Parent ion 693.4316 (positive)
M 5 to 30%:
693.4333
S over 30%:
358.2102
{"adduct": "[2M+Na]+", "formula": "C18H29N3O3", "instrument": "Bruker timsTOF Pro 2", "collision_energy": "20 eV", "ccs": "252.9"}
